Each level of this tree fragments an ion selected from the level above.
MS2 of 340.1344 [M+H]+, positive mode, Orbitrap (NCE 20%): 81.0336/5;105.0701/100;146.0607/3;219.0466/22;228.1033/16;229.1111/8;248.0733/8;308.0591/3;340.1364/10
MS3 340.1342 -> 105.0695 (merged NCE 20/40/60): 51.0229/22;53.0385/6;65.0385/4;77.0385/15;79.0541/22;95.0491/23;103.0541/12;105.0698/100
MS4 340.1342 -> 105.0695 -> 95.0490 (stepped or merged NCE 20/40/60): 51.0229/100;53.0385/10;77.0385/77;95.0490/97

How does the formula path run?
C20H19FNO3+ -(C12H10FNO3)-> C8H9+
- Suggest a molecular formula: C20H18FNO3
- Putative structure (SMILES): c1(C)ccc(CNC(=O)c2ccc(COc3ccc(F)cc3)o2)cc1
